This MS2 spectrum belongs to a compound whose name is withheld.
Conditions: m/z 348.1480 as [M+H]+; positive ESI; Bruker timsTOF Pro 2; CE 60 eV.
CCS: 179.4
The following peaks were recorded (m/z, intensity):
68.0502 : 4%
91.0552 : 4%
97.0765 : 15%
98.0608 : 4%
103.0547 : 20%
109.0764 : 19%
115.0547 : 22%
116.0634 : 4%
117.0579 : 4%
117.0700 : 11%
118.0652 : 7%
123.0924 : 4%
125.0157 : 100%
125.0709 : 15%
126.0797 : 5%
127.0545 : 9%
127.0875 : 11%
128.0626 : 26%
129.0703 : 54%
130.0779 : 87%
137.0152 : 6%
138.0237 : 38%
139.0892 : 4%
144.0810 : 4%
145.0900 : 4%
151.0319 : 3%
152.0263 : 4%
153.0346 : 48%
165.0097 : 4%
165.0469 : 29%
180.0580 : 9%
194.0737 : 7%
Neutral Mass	347.1401
Fragments	153.0346 C11H5O+, 138.0237 C8H7Cl+, 130.0779 C10H10+, 129.0703 C10H9+, 125.0157 C7H6Cl+
Diagnostic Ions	125.0157 = chlorobenzyl
Formula	C18H22ClN3O2
Groups	amide; benzene ring; pyrrolidine; pyrazole; aryl chloride
Smiles	Cc1nn(C)c(C)c1OCC(=O)N1CCC(c2ccc(Cl)cc2)C1
